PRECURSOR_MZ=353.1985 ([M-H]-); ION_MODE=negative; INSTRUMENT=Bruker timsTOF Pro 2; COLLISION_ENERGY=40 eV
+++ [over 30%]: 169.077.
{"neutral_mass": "354.2056", "candidate_formulas": "C20H26N4O2 (+0.6 ppm), C17H30N4O2S (-9.0 ppm), C15H24F2N8 (-9.7 ppm); 38 CHNOPSFCl formulas within 10 ppm", "formula": "C20H26N4O2", "fragments": "169.077 C11H9N2-", "smiles": "Cc1nc(-c2ccccc2)ncc1C(=O)NCCN1CCOC(C)(C)C1"}
